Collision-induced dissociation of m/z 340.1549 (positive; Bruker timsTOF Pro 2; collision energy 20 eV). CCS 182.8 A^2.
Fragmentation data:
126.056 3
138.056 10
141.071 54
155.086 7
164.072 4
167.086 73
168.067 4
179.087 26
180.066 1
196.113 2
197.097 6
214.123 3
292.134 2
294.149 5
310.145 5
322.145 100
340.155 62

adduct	[M+H]+
neutral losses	H2O (water) to 322.145
formula	C20H21NO4
smiles	O=C(O)C1CC(C(=O)N2CC(OCc3cccc4ccccc34)C2)C1
